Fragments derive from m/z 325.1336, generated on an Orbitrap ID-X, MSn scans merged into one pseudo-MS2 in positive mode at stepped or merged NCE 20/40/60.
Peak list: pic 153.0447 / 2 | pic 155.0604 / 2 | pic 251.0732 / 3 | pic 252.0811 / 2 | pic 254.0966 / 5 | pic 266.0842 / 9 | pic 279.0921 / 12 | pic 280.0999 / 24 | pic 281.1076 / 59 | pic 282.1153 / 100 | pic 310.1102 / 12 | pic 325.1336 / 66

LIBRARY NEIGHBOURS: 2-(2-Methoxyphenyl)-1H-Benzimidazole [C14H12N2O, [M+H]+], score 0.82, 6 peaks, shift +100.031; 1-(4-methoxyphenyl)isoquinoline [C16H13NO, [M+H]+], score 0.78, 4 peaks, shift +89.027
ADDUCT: [M+H]+
FORMULA: C22H16N2O
FRAGMENTS: 310.1102 C21H14N2O+; 282.1153 C20H14N2+; 281.1076 C20H13N2+; 280.0999 C20H12N2+; 279.0921 C20H11N2+
NEUTRAL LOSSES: CH3 (a methyl radical) to 310.1102
SMILES: c1cccc2cccc(-c3nccc4c3[nH]c3ccc(OC)cc34)c12
